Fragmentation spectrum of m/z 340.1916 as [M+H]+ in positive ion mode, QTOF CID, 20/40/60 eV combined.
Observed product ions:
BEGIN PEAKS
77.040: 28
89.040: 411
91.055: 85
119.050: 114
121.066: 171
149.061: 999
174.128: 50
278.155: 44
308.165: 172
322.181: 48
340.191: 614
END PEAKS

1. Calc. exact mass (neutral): 339.1834
2. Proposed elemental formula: C21H25NO3
3. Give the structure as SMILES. COCc1cccc(C(=O)N2CCC(c3ccccc3)C(CO)C2)c1
